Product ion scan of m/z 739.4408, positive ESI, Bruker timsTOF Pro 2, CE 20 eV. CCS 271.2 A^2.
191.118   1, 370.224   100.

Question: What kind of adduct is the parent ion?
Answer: [2M+H]+
Question: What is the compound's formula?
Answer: C20H27N5O2
Question: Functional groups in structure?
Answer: ester, pyridine, piperidine
Question: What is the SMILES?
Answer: CCCN(CC)c1ccc(C(=O)OC2CCN(c3cccnn3)CC2)cn1
